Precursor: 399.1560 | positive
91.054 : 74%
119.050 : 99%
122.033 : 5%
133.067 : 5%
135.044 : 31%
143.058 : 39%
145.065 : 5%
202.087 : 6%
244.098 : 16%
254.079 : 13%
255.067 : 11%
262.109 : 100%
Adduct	[M+H]+
Candidate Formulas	C21H22N2O6 (+2.4 ppm), C15H24F2N2O8 (-3.4 ppm), C20H23N4O3P (-5.2 ppm), C12H25ClFN8O2P (-5.9 ppm); 141 CHNOPSFCl formulas within 10 ppm
Formula	C21H22N2O6
Fragments	262.109 C14H16NO4+, 244.098 C14H14NO3+, 135.044 C8H7O2+, 119.050 C8H7O+, 91.054 C7H7+
Rdbe	12
Smiles	O=C(O)CC1CN(C(=O)c2cccc(COc3ccccc3C(N)=O)c2)CCO1
Instrument	Bruker timsTOF Pro 2
Collision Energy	stepped 20/40/60 eV
Ccs	187.3
